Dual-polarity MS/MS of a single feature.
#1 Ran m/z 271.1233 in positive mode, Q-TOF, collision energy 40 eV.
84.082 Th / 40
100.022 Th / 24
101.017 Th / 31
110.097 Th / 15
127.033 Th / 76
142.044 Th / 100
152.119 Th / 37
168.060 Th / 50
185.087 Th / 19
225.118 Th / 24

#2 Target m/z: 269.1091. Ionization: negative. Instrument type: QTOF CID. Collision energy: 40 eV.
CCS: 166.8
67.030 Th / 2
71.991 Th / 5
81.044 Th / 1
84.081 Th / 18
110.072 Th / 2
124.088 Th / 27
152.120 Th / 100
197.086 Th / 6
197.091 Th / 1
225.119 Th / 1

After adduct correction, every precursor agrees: 270.1160 from 271.1233 as [M+H]+; 270.1164 from 269.1091 as [M-H]-.
Which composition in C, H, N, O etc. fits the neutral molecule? C11H18N4O2S
Write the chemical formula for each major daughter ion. from the [M-H]- precursor, 197.086 C8H13N4S-, 84.081 C5H10N-
Elucidated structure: CCC(C(=O)O)N1CCN(c2nc(C)ns2)CC1
